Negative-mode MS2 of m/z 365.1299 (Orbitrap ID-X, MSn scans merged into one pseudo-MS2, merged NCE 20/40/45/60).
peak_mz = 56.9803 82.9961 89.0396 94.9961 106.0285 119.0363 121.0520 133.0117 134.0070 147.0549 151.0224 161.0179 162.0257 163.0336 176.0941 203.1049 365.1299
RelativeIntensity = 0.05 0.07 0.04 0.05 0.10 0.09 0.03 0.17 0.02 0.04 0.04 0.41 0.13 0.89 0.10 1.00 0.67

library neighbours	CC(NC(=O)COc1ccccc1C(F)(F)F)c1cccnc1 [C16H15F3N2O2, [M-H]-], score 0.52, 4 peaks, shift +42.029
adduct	[M-H]-
candidate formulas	C18H23ClF4O (-0.5 ppm), C17H18N8S (-0.9 ppm), C16H28ClFN2S2 (+1.4 ppm), C18H24Cl2N4 (-1.7 ppm), C19H18F4N2O (+4.5 ppm); 47 CHNOPSFCl formulas within 5 ppm
formula	C17H18N8S
fragments	203.1049 C9H11N6-; 176.0941 C8H10N5-; 163.0336 C8H7N2S-; 162.0257 C8H6N2S-; 161.0179 C8H5N2S-; 147.0549 C6H5N5-; 119.0363 C5H3N4-; 82.9961 C4H3S-
name	1-{[3-(THIOPHEN-2-YL)-1H-PYRAZOL-4-YL]METHYL}-4-{[1,2,4]TRIAZOLO[4,3-B]PYRIDAZIN-7-YL}PIPERAZINE
smiles	c1csc(-c2[nH]ncc2CN2CCN(c3cnn4cnnc4c3)CC2)c1
